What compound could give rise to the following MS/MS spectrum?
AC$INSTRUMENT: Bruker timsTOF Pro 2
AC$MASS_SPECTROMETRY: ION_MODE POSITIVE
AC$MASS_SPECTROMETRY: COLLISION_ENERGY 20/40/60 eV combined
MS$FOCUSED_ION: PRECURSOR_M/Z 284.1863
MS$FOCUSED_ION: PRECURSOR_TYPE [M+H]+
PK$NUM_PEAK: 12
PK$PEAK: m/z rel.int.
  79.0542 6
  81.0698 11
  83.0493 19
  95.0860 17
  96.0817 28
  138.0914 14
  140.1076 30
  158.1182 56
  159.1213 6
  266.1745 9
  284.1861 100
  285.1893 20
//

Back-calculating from [M+H]+, 284.1863 - 1.0073 yields a neutral mass of 283.1790 Da.
Exam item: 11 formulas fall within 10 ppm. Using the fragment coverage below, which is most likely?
C8H25N7O2S -0.1 ppm, 33%
C15H25NO4 +2.3 ppm, 88%
C16H21N5 -2.4 ppm, 35%
C13H22FN5O -6.4 ppm, 58%
C8H22FN7O3 +7.8 ppm, 33%
Fragment-based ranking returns C15H25NO4; error = +2.3 ppm, RDBE = 4.
How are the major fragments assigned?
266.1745 C15H24NO3+, loss of water (H2O)
158.1182 C8H16NO2+, loss of C7H10O2
140.1076 C8H14NO+, loss of C7H12O3
138.0914 C8H12NO+, loss of C7H14O3
96.0817 C6H10N+, loss of C9H16O4
95.0860 C7H11+, loss of C8H15NO4
83.0493 C5H7O+, loss of C10H19NO3
81.0698 C6H9+, loss of C9H17NO4
79.0542 C6H7+, loss of C9H19NO4
Each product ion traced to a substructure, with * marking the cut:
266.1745 *C(=O)CC1CCCN(C(=O)CC2CCOCC2)CC1
158.1182 *N1CCCC(CC(=O)O)CC1
96.0817 *C1CCCN(*)CC1
83.0493 *C1CCOCC1
What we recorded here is 2-{1-[2-(oxan-4-yl)acetyl]azepan-4-yl}acetic acid, with formula C15H25NO4 and SMILES O=C(O)CC1CCCN(C(=O)CC2CCOCC2)CC1.
